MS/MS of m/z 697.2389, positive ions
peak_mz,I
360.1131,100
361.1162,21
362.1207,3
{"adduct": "[2M+Na]+", "formula": "C16H17F2N3O3", "precursor_ion": "C32H34F4N6NaO6+", "rdbe": "9", "instrument": "Bruker timsTOF Pro 2", "collision_energy": "20 eV", "ccs": "243.4"}
